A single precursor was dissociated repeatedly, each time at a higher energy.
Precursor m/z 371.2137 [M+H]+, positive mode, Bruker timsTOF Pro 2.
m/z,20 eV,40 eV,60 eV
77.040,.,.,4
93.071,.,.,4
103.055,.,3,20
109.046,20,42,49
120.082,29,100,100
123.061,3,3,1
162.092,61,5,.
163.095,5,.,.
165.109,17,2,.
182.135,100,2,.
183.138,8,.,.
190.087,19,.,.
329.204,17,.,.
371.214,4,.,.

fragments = 329.204 C20H26FN2O+, 190.087 C11H12NO2+, 182.135 C11H17FN+, 165.109 C11H14F+, 109.046 C7H6F+
formula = C22H27FN2O2
smiles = CC(=O)NC(Cc1ccccc1)C(=O)NC(Cc1ccc(F)cc1)C(C)C
name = (2S)-2-acetamido-N-[1-(4-fluorophenyl)-3-methylbutan-2-yl]-3-phenylpropanamide
